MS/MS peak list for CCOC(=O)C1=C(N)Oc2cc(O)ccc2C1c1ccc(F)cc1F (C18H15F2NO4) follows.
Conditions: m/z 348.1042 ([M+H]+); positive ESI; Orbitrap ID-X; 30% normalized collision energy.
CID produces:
Big peaks [> 30 %] at m/z 235.0567 [C13H9F2O2+], 302.0629 [C16H10F2NO3+].
Mid-size peaks [5–30 %] at m/z 169.1083, 170.1112, 214.1012, 320.0733 [C16H12F2NO4+], 348.1045 [C18H16F2NO4+].
Small peaks [≤ 5 %] at m/z 137.0232, 141.0696, 196.0905, 213.0983, 274.0679 [C15H10F2NO2+].
